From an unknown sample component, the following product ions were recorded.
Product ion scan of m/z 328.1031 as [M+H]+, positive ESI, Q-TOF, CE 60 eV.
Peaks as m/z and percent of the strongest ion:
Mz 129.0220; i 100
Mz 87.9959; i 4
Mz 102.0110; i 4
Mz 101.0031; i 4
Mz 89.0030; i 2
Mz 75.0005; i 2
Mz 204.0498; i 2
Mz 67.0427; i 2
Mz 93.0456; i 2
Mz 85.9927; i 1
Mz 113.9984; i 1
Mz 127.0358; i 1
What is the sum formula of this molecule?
C15H16ClF2N3O
Please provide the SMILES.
Cn1ncc(Cl)c1CN1CCOC(c2ccc(F)cc2F)C1
What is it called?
4-[(4-chloro-1-methyl-1H-pyrazol-5-yl)methyl]-2-(2,4-difluorophenyl)morpholine
